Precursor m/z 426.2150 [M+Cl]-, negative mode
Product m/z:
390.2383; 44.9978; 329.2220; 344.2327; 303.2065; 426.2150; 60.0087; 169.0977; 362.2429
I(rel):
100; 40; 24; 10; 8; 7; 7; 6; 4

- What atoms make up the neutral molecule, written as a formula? C21H33N3O4
- Fragmentation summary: 390.2383 C21H32N3O4-; 344.2327 C20H30N3O2-; 329.2220 C20H29N2O2-; 303.2065 C18H27N2O2-; 44.9978 CHO2-
- What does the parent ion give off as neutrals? ClH (hydrogen chloride) to 390.2383
- Can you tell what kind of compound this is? Peptidomimetics / Hybrid peptides
- Functional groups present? amide; benzene ring
- Output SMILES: C(C)(C)(C)C(NC(=O)C(CCCc1ccccc1)C(C)N(O)C=O)C(=O)NC
- Which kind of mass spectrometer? Orbitrap ID-X
- Energy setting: NCE 20%
